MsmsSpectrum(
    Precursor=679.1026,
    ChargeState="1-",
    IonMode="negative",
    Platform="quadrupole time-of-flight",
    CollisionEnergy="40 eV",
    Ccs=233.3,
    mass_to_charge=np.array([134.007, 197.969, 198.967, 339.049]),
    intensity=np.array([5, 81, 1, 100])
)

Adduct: [2M-H]-
Formula: C14H16N2O4S2
Smiles: CC1CCCN(S(=O)(=O)c2cnc3ccsc3c2)C1C(=O)O
Name: 3-methyl-1-{thieno[3,2-b]pyridine-6-sulfonyl}piperidine-2-carboxylic acid
